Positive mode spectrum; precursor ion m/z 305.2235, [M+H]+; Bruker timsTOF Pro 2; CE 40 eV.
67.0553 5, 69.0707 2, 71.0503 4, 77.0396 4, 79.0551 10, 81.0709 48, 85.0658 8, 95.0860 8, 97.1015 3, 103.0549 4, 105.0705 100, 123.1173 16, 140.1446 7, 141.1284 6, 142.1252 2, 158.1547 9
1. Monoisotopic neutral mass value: 304.2151
2. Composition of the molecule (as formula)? C18H28N2O2
3. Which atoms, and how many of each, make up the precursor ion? C18H29N2O2+
4. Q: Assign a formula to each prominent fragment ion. 158.1547 C9H20NO+, 140.1446 C9H18N+, 123.1173 C9H15+, 105.0705 C8H9+, 95.0860 C7H11+, 85.0658 C5H9O+, 81.0709 C6H9+, 79.0551 C6H7+
5. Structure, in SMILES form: Cc1ccccc1CNC(=O)NCC1CCCOC1C(C)C
